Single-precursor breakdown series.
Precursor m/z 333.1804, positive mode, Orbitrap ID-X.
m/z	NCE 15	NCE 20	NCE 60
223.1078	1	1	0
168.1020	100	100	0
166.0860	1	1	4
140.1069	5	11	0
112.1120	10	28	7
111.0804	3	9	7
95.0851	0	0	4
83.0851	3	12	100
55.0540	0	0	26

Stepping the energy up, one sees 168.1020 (C9H14NO2+) lose its lead to 83.0851 (C6H11+).
{"adduct": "[M+H]+", "fragments": "168.1020 C9H14NO2+, 140.1069 C8H14NO+, 112.1120 C7H14N+, 83.0851 C6H11+, 55.0540 C4H7+", "formula": "C18H24N2O4", "smiles": "COC(=O)c1ccc(NC(=O)CNC(=O)C2CCCCC2)c(C)c1"}
